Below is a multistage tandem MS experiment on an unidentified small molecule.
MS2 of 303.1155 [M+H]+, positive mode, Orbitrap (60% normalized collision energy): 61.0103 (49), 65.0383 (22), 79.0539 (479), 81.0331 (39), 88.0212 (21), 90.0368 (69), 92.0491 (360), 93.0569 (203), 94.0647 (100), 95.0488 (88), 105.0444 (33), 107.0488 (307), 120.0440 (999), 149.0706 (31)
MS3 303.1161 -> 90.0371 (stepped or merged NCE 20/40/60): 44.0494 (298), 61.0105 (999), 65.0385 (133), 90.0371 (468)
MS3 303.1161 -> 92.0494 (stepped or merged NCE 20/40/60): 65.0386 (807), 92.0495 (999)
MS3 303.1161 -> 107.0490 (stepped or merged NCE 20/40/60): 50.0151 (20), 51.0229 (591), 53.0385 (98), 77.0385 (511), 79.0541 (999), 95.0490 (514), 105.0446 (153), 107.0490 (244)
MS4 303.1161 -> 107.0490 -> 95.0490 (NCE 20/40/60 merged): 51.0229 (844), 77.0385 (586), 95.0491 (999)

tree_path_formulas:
C16H19N2O2S+ -(C13H11NO2)-> C3H8NS+
C16H19N2O2S+ -(C10H13NO2S)-> C6H6N+
C16H19N2O2S+ -(C9H12N2OS)-> C7H7O+ -(C)-> C6H7O+
FORMULA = C16H18N2O2S
SMILES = o1cccc1C1CCN(C(=O)Cc2cccnc2)CCS1
